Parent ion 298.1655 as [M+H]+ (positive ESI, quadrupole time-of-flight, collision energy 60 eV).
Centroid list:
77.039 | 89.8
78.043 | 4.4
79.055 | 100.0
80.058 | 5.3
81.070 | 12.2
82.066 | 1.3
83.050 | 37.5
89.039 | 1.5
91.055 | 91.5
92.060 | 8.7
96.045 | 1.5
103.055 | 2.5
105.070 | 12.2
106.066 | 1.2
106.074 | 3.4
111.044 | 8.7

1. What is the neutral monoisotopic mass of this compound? 297.1576
2. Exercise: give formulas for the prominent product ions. 91.055 C7H7+; 79.055 C6H7+; 77.039 C6H5+
3. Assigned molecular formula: C15H23NO5
4. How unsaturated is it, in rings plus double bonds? 5
5. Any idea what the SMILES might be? O=C(NC1CCOC(C2CC2)C1)C1=CC(O)C(O)C(O)C1
